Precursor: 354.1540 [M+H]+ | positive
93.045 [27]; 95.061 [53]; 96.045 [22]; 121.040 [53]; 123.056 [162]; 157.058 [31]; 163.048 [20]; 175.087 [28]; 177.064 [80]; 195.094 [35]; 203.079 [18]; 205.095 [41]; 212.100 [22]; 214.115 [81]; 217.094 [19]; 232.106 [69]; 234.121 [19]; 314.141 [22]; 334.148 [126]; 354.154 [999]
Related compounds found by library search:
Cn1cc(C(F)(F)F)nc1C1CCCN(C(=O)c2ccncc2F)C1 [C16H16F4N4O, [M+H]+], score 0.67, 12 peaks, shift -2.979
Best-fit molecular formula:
C16H18F3N5O
Major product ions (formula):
334.148 C16H18F2N5O+, 214.115 C10H14F2N3+, 123.056 C6H7N2O+
Which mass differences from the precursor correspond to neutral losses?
FH (hydrogen fluoride) to 334.148
Report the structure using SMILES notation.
Cc1nnccc1C(=O)N1CCCC(c2nc(C(F)(F)F)cn2C)C1
MS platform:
Bruker timsTOF Pro 2
CE:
stepped 20/40/60 eV
CCS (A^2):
173.4
